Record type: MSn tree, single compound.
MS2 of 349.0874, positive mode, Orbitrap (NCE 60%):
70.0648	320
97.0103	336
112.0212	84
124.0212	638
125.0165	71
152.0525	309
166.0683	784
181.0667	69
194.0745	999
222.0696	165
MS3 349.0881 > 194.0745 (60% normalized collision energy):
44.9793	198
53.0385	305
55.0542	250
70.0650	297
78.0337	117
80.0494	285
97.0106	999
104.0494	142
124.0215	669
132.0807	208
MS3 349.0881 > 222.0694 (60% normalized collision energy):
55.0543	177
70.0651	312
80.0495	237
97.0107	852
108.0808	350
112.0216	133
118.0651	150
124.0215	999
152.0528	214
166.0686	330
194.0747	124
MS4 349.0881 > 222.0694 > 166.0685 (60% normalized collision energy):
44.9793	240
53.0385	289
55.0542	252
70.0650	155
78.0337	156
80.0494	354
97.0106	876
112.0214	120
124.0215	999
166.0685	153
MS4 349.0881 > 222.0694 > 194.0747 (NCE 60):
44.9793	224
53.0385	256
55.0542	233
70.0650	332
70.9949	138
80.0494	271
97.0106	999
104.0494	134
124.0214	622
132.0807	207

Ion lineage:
C16H18ClN4OS+ -(C7H6ClNO)-> C9H12N3S+
C16H18ClN4OS+ -(C6H6ClN)-> C10H12N3OS+ -(CN2O)-> C9H12NS+
C16H18ClN4OS+ -(C6H6ClN)-> C10H12N3OS+ -(CO)-> C9H12N3S+
{"adduct": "[M+H]+", "formula": "C16H17ClN4OS", "smiles": "O=C(CSc1ccc(N2CCCC2)nn1)Nc1ccc(Cl)cc1", "name": "N~1~-(4-CHLOROPHENYL)-2-{[6-(1-PYRROLIDINYL)-3-PYRIDAZINYL]SULFANYL}ACETAMIDE"}
